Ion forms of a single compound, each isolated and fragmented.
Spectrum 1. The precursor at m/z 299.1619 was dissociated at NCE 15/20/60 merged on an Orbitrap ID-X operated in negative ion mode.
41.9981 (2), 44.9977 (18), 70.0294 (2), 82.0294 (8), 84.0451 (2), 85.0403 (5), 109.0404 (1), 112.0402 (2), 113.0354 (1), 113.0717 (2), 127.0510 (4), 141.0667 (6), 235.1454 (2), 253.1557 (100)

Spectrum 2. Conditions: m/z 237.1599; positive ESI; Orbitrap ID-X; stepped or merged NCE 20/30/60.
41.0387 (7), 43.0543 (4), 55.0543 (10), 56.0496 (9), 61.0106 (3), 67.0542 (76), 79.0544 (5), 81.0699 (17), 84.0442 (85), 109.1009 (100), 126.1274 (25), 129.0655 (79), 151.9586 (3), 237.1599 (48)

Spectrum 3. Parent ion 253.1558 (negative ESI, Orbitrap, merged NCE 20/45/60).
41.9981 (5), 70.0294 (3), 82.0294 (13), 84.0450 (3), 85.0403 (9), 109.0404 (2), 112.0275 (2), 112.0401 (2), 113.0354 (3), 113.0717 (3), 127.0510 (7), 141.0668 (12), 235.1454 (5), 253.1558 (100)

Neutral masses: 254.1637 from 299.1619 as [M+HCOO]-, 254.1632 from 237.1599 as [M+H-H2O]+, 254.1631 from 253.1558 as [M-H]-.
FORMULA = C13H22N2O3
FRAGMENTS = from the [M+HCOO]- precursor, 253.1557 C13H21N2O3-, 141.0667 C6H9N2O2-, 127.0510 C5H7N2O2-, 85.0403 C3H5N2O-, 82.0294 C4H4NO-
SMILES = CC1CCCC(O)(CNC(=O)C2CCC(=O)N2)C1
